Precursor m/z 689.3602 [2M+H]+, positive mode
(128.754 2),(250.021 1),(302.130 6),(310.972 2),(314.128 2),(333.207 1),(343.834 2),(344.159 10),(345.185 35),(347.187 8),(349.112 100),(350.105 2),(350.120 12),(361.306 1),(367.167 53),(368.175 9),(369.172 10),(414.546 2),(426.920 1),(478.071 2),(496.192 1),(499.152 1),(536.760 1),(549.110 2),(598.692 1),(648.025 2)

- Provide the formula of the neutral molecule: C16H28N2O4S
- MS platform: Bruker timsTOF Pro 2
- Energy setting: 20 eV
- CCS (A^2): 248.1
